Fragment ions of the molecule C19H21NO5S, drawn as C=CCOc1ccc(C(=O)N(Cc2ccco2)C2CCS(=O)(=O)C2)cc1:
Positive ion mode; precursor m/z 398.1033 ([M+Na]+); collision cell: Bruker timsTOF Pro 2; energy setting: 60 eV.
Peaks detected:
mz,intensity,formula
161.060,100,C10H9O2+
81.035,72,C5H5O+
91.054,29,C7H7+
213.114,18,
162.019,15,
156.068,4,
Collision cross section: 201.4
